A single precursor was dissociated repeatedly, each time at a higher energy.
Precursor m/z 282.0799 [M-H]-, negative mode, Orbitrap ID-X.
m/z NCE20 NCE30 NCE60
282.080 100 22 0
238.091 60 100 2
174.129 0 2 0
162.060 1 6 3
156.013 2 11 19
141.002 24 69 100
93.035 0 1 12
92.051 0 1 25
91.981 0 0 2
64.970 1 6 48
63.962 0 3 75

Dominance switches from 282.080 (C13H16NO4S-) to 141.002 (C6H5O2S-) across the collision energy range.
Formula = C13H17NO4S
Smiles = O=C(O)CC1CCCN(S(=O)(=O)c2ccccc2)C1
